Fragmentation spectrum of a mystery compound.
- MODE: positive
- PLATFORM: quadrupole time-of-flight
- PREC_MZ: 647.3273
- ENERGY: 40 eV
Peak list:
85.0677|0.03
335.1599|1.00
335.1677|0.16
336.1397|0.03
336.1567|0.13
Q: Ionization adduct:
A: [2M+Na]+
Q: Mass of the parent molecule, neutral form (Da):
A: 312.1699
Q: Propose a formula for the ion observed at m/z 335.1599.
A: C16H20N6NaO+
Q: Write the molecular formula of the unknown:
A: C16H20N6O
Q: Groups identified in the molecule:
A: alcohol, pyridine
Q: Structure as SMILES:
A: n12nc(NCC(O)CC(C)C)ccc1nnc2-c1ccncc1
